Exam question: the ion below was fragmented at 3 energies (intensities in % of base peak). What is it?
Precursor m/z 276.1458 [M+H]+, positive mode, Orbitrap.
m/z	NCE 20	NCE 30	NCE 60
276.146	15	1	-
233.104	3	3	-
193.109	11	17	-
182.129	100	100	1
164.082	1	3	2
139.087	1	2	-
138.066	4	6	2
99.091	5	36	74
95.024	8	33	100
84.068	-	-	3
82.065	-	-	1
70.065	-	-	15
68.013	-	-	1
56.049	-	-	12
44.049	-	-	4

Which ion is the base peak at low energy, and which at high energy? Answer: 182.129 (C9H16N3O+) and 95.024 (C4H3N2O+), respectively.
1. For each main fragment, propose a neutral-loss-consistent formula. 193.109 C9H13N4O+; 182.129 C9H16N3O+; 99.091 C5H11N2+; 95.024 C4H3N2O+; 70.065 C4H8N+; 56.049 C3H6N+
2. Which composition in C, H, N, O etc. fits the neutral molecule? C13H17N5O2
3. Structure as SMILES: [nH]1cc(C(=O)N2CCN(Cc3cc(C)on3)CC2)cn1
